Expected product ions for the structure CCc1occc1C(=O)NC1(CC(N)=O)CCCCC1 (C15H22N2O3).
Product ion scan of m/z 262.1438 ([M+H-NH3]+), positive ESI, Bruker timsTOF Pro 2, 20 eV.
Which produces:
strong (>30%): 123.0810 123.0444 220.1338
medium (5-30%): 262.1446 140.0712
weak (<5%): 95.0854
